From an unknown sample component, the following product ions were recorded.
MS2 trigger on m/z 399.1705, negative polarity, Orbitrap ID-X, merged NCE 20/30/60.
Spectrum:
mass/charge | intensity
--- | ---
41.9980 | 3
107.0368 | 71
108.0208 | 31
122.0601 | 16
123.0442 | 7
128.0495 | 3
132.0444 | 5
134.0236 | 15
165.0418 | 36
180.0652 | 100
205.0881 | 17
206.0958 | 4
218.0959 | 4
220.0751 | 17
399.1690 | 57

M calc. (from [M-H]-): 399.1705 + 1.0073 = 400.1778 Da
5 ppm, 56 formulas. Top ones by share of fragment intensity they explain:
C17H28N4O5S -0.7 ppm, 87%
C15H22F2N8O3 -1.3 ppm, 93%
C25H24N2O3 -2.3 ppm, 100%
C16H26FN6O3P -2.6 ppm, 99%
C19H29ClN2O5 +3.2 ppm, 87%
Coverage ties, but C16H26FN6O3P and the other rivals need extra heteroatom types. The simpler C25H24N2O3 is right (-2.3 ppm; RDBE 15).
Subformula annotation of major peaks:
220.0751 C15H10NO-, loss of C10H13NO2
180.0652 C9H10NO3-, loss of C16H13N
165.0418 C8H7NO3-, loss of C17H16N
134.0236 C7H4NO2-, loss of C18H19NO
123.0442 C7H7O2-, loss of C18H16N2O
122.0601 C7H8NO-, loss of C18H15NO2
108.0208 C6H4O2-, loss of C19H19N2O
Structural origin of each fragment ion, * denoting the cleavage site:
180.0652 *NC(=O)COc1ccc(OC)cc1
165.0418 *NC(=O)COc1ccc(O*)cc1
123.0442 *Oc1ccc(OC)cc1
108.0208 *Oc1ccc(O*)cc1
Output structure c1cc(OC)ccc1OCC(=O)NCC(c1ccccc1)c1c[nH]c2ccccc12, formula C25H24N2O3.
